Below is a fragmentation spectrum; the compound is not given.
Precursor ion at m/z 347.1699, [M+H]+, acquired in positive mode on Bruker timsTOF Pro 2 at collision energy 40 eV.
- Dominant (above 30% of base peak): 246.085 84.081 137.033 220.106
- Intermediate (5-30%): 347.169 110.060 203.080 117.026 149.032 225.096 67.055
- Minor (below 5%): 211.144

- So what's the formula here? C15H21F3N4O2
- What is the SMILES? O=C(NC1CCCOC1)N1CCC(n2ccc(C(F)(F)F)n2)CC1
